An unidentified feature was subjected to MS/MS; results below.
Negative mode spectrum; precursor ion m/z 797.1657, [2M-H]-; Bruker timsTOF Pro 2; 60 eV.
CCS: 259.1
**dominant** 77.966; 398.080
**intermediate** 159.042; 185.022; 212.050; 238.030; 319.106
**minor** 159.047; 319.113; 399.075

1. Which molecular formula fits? C17H16F3N3O3S
2. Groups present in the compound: amide, aniline nitrogen, sulfonamide, benzene ring, trifluoromethyl
3. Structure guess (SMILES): NS(=O)(=O)N1CCc2ccc(NC(=O)Cc3cccc(C(F)(F)F)c3)cc21
4. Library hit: N-(1-sulfamoyl-2,3-dihydro-1H-indol-6-yl)-2-[3-(trifluoromethyl)phenyl]acetamide
